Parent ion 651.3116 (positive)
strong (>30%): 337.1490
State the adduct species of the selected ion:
[2M+Na]+
What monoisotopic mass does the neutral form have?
314.1606
What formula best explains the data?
C16H21F3N2O
Which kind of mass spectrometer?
Bruker timsTOF Pro 2
Collision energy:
40 eV
CCS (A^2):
238.7
